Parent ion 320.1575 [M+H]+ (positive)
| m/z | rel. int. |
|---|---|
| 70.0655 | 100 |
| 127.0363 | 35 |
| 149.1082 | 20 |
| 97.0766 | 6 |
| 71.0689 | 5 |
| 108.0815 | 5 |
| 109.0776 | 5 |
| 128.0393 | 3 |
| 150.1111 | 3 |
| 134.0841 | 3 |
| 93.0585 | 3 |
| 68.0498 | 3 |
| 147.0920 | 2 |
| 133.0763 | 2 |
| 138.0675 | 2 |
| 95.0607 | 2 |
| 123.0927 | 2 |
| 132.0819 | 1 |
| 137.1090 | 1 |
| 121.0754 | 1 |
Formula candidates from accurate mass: C19H23ClFN (-0.3 ppm), C17H19F2N3O (+1.9 ppm), C20H18FN3 (+5.5 ppm), C12H19F6N3 (+6.0 ppm), C10H22N7O3P (-6.1 ppm); 29 CHNOPSFCl formulas within 10 ppm
Best-fit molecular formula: C17H19F2N3O
Annotated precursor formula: C17H20F2N3O+
Which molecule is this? 2-(3,4-difluorophenyl)-1-[2-(3,5-dimethyl-1H-pyrazol-4-yl)pyrrolidin-1-yl]ethan-1-one
What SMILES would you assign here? Cc1n[nH]c(C)c1C1CCCN1C(=O)Cc1ccc(F)c(F)c1
MS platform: Bruker timsTOF Pro 2
Which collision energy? 40 eV
Collision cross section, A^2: 171.4
